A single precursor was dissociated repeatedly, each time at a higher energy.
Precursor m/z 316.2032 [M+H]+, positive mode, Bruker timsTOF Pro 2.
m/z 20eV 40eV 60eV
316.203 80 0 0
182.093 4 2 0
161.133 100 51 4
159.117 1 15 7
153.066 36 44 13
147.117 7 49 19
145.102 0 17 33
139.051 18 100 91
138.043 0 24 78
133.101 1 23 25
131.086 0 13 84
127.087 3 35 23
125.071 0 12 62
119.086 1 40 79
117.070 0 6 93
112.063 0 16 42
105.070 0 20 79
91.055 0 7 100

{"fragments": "153.066 C7H9N2O2+; 147.117 C11H15+; 145.102 C11H13+; 139.051 C6H7N2O2+; 138.043 C6H6N2O2+; 133.101 C10H13+; 131.086 C10H11+; 127.087 C6H11N2O+", "formula": "C18H25N3O2", "name": "5-methoxy-1,3-dimethyl-N-[2-(2,4,6-trimethylphenyl)ethyl]-1H-pyrazole-4-carboxamide", "smiles": "COc1c(C(=O)NCCc2c(C)cc(C)cc2C)c(C)nn1C"}
